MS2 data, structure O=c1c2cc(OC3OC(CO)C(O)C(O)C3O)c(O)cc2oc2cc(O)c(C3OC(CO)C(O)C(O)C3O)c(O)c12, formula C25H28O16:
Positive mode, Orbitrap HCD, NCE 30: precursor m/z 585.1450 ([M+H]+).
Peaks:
303.0501 999 C15H11O7+
327.0501 871 C17H11O7+
273.0396 683 C14H9O6+
387.0710 620 C19H15O9+
369.0604 533 C19H13O8+
435.0920 288 C20H19O11+
357.0602 230 C18H13O8+
405.0815 230 C19H17O10+
465.1028 141 C21H21O12+
351.0497 110 C19H11O7+
339.0499 107 C18H11O7+
489.1024 92 C23H21O12+
285.0398 82 C15H9O6+
549.1234 61 C25H25O14+
261.0396 48 C13H9O6+
519.1125 45 C24H23O13+
